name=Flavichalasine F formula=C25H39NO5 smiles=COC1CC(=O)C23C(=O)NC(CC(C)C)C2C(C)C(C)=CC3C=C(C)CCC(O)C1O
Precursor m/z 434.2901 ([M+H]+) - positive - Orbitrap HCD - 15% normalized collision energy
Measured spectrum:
384.2542 [100] (C24H34NO3+) | 206.1181 [81] | 314.1759 [45] (C19H24NO3+) | 416.2804 [40] (C25H38NO4+) | 366.2434 [31] (C24H32NO2+) | 179.1436 [19] | 348.2326 [17] (C24H30NO+) | 380.2594 [15] (C25H34NO2+) | 138.0917 [14] | 398.2697 [14] (C25H36NO3+) | 434.2909 [13] (C25H40NO5+) | 320.1864 [10] (C18H26NO4+)
